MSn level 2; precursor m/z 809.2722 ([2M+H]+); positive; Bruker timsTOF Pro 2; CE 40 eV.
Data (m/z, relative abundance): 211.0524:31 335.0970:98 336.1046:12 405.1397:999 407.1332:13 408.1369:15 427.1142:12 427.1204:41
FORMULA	C19H21FN4O3S
SMILES	CC(C)C(=O)Nc1nc(CC(=O)N2CCNC(=O)C2c2ccccc2F)cs1
